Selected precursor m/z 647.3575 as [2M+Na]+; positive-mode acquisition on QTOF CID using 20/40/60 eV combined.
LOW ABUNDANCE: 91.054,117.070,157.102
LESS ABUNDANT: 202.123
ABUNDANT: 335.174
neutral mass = 312.1838
formula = C19H24N2O2
name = 2-methyl-4-phenyl-1-[5-(propan-2-yl)-1,2-oxazole-3-carbonyl]piperidine
smiles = CC(C)c1cc(C(=O)N2CCC(c3ccccc3)CC2C)no1
